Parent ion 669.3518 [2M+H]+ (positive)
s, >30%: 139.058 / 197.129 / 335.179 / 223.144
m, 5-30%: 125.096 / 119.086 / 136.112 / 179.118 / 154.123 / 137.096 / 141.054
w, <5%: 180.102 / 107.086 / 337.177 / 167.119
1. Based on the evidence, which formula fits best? C18H26N2O2S
2. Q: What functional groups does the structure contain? urea, thiophene
3. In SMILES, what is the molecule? O=C(NCC12CC1COC21CCC1)NC(C)c1cc(C)sc1C
4. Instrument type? Bruker timsTOF Pro 2
5. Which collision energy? 40 eV
6. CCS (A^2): 264.1
